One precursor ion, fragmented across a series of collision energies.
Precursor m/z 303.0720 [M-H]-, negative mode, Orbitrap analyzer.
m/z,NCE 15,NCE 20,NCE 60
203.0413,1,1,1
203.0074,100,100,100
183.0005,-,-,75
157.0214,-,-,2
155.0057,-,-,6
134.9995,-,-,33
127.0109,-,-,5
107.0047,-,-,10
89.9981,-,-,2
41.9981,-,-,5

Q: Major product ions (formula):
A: 203.0074 C7H2F3N2O2-, 183.0005 C7HF2N2O2-
Q: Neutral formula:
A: C11H11F3N4O3
Q: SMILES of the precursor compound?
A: O=C1CN(C(=O)Nc2cc(C(F)(F)F)c[nH]c2=O)CCN1
